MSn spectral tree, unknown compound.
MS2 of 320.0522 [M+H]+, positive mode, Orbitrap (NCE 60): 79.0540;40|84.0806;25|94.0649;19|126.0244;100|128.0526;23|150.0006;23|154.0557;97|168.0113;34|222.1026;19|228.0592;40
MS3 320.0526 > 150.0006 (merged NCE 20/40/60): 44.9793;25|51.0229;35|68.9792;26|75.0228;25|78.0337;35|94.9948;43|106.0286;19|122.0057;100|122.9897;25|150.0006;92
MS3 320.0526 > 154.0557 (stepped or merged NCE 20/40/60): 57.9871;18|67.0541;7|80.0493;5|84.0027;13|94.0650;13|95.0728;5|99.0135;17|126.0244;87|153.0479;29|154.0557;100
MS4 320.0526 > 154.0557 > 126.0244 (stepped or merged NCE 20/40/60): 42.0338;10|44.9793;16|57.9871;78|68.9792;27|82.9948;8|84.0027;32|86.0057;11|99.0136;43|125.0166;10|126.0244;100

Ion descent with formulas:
C14H14N3O2S2+ -(C7H10N2OS)-> C7H4NOS+
C14H14N3O2S2+ -(C7H4NO2S)-> C7H10N2S+ -(C2H4)-> C5H6N2S+
{"formula": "C14H13N3O2S2", "smiles": "O=S1(=O)N=C(Nc2nc3c(s2)CCCC3)c2ccccc21"}
